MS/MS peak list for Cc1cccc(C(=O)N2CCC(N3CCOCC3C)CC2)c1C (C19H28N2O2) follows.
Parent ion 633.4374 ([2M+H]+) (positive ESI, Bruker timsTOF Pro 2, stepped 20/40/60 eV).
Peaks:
MINOR, up to 5%: m/z 216.139
INTERMEDIATE, 5 to 30%: m/z 133.066
DOMINANT, over 30%: m/z 317.223
